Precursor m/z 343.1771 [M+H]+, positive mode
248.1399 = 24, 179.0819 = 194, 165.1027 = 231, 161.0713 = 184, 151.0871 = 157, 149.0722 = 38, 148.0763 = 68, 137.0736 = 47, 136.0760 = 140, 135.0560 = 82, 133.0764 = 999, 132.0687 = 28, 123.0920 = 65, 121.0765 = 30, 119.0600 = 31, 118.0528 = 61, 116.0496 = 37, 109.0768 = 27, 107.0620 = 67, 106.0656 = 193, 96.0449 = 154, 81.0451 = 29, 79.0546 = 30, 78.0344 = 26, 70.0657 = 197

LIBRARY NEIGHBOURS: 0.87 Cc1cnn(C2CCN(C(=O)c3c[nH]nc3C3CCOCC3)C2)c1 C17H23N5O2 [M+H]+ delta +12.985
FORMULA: C18H22N4O3
FRAGMENTS: 179.0819 C9H11N2O2+, 165.1027 C9H13N2O+, 133.0764 C8H9N2+, 106.0656 C7H8N+, 70.0657 C4H8N+
GROUPS: amide; pyridine; pyrrolidine; pyrazole
SMILES: O=C(c1c[nH]nc1C1CCOCC1)N1CCC(Oc2ccccn2)C1
INSTRUMENT: Bruker timsTOF Pro 2
COLLISION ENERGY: 40 eV
CCS: 172.9
